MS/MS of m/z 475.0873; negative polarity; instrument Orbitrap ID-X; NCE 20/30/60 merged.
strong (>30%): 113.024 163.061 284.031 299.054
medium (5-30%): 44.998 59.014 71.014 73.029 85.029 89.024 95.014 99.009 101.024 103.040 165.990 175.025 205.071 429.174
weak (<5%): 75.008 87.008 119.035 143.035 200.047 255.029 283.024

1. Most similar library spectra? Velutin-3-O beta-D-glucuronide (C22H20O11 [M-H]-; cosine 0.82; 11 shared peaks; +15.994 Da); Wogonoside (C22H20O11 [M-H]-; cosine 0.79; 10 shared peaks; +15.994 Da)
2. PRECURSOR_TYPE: [M-H]-
3. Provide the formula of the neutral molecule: C22H20O12
4. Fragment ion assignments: 299.054 C16H11O6-; 284.031 C15H8O6-; 175.025 C6H7O6-; 163.061 C6H11O5-; 113.024 C5H5O3-; 101.024 C4H5O3-; 85.029 C4H5O2-; 59.014 C2H3O2-
5. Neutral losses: C6H8O6 (an anhydro-hexuronic acid) to 299.054
6. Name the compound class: Flavonoids / Flavonoid glycosides
7. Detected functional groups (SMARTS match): carboxylic acid; phenol; alcohol; methoxy; glycoside; benzene ring
8. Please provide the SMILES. COc1c(OC2OC(C(=O)O)C(O)C(O)C2O)cc2oc(-c3ccc(O)cc3)cc(=O)c2c1O
9. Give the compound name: 6-O-Methylscutellarin
